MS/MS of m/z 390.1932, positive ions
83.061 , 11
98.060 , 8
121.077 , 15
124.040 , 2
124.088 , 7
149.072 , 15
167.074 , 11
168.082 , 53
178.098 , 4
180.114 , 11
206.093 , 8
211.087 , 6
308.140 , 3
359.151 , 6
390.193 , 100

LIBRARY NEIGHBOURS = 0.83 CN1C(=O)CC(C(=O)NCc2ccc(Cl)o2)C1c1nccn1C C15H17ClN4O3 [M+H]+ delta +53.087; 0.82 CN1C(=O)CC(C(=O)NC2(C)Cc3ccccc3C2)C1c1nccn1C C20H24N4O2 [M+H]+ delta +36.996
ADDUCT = [M+H]+
NEUTRAL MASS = 389.1852
FORMULA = C22H23N5O2
SMILES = CN1C(=O)CC(C(=O)NCc2ccc(-c3ccncc3)cc2)C1c1nccn1C
INSTRUMENT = Bruker timsTOF Pro 2
COLLISION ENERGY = stepped 20/40/60 eV
CCS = 207.8
